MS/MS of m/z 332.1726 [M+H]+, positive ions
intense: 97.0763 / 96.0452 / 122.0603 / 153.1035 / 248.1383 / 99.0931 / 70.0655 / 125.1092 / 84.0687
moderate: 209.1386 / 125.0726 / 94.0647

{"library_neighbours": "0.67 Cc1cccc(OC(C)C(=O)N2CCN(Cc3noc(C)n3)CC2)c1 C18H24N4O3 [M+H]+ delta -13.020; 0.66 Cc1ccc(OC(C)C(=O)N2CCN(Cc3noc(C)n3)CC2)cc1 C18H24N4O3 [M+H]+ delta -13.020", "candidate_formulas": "C16H21N5O3 (+2.7 ppm), C8H26ClN9OS (-4.9 ppm), C9H26N5O6P (+9.8 ppm); 35 CHNOPSFCl formulas within 10 ppm", "formula": "C16H21N5O3", "rdbe": "9", "smiles": "Cc1nc(CN2CCN(C(=O)C(C)Oc3cccnc3)CC2)no1", "instrument": "Bruker timsTOF Pro 2", "collision_energy": "40 eV", "ccs": "170.6"}
